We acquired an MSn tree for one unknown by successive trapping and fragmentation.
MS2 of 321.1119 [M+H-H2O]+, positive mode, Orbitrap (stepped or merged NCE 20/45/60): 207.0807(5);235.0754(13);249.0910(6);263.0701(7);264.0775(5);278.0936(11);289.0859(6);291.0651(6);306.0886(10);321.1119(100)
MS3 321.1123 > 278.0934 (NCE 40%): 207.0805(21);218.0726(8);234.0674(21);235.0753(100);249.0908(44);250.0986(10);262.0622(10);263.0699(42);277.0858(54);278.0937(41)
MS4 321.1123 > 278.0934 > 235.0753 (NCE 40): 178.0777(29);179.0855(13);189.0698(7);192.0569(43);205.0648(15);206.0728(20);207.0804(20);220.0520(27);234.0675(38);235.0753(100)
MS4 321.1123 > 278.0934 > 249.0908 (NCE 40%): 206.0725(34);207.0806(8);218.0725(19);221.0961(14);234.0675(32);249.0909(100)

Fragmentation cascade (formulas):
C20H17O4+ -(C2H3O)-> C18H14O3+ -(C2H3O)-> C16H11O2+
C20H17O4+ -(C2H3O)-> C18H14O3+ -(CHO)-> C17H13O2+
1. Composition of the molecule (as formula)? C20H18O5
2. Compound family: Benzofurans
3. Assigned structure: COc1ccc2oc(C(O)c3c(C)oc4ccc(OC)cc34)cc2c1
